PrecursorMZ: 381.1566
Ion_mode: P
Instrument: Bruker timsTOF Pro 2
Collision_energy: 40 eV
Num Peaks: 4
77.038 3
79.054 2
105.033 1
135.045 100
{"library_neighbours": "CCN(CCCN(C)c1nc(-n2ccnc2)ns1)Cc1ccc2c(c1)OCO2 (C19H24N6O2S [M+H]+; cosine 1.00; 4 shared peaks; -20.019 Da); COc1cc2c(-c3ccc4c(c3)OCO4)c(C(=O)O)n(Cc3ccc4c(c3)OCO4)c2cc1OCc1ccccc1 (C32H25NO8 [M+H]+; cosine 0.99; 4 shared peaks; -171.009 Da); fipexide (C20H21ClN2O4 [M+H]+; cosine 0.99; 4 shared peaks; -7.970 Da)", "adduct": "[M+H]+", "formula": "C20H20N4O4", "fragments": "135.045 C8H7O2+", "smiles": "CCN(Cc1ccc2c(c1)OCO2)C(=O)CCc1nc(-c2ccccn2)no1"}
